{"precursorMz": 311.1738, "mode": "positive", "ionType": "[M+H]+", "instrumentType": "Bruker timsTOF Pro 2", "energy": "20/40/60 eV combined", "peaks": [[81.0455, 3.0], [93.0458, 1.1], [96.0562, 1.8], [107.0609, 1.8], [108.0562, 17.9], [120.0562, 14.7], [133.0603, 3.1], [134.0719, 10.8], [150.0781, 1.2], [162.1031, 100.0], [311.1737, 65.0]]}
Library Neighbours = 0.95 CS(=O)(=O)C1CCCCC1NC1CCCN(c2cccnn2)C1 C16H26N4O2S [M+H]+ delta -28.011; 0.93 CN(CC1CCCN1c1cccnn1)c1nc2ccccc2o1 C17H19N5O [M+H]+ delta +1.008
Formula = C15H18N8
Smiles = C1CCN(c2cccnn2)C1CNc1ncnc2c1cnn2C
